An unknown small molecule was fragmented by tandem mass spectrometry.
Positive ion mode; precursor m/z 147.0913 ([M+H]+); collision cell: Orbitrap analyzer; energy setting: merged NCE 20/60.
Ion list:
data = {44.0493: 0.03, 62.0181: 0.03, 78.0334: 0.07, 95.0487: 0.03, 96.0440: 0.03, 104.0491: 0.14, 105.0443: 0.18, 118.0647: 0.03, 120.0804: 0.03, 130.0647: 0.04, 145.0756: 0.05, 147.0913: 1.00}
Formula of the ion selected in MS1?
C9H11N2+
Suggest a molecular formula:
C9H10N2
Detected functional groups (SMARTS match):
pyridine
Identified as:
Myosmine
Give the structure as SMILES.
c1cncc(C2=NCCC2)c1
Producing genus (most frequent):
Nicotiana
